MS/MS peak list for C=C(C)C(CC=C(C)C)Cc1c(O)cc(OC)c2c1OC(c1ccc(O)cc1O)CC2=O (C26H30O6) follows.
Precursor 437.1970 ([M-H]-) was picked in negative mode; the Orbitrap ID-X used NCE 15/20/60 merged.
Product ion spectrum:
high [>30%]: m/z 161.0240 275.1639
mid [5-30%]: m/z 133.0293 135.0449 137.0242 138.0320 151.0399 437.1950
low [<5%]: m/z 91.0549 124.0163 136.0164 139.0398 152.0478 191.0711
